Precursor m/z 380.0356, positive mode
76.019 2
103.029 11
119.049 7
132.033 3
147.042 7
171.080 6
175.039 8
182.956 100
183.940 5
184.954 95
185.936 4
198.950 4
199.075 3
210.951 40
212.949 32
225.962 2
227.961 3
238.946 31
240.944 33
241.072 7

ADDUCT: [M+H]+
FORMULA: C14H14BrN5O3
RDBE: 10
SMILES: CC(=O)NC(C)(C)c1noc(-c2cc(Br)cc3[nH]c(=O)[nH]c23)n1
NAME: N-{2-[5-(6-bromo-2-oxo-2,3-dihydro-1H-1,3-benzodiazol-4-yl)-1,2,4-oxadiazol-3-yl]propan-2-yl}acetamide
INSTRUMENT: Bruker timsTOF Pro 2
COLLISION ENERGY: 60 eV
CCS: 181.3
